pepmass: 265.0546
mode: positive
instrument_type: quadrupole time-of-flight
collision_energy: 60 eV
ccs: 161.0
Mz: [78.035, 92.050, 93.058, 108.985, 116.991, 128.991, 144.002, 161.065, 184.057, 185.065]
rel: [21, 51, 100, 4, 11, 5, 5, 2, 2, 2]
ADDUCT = [M+H]+
FORMULA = C13H10ClFN2O
SMILES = Cc1ccc(C(=O)Nc2cccc(Cl)c2F)cn1
NAME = N-(3-chloro-2-fluorophenyl)-6-methylpyridine-3-carboxamide
